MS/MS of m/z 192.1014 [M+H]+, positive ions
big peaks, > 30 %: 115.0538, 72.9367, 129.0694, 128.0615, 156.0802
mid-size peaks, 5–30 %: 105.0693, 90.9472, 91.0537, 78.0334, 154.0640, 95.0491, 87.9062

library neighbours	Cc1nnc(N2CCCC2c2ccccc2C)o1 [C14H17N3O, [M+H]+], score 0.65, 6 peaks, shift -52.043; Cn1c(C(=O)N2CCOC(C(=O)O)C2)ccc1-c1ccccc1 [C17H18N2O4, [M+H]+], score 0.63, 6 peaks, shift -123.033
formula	C11H13NO2
fragments	129.0694 C10H9+; 128.0615 C10H8+; 115.0538 C9H7+
diagnostic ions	91.0537 = benzyl/tropylium
class	Carboxylic acids and derivatives
smiles	CNC1(C(=O)O)CCc2ccccc21
instrument	Orbitrap ID-X
collision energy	NCE 60
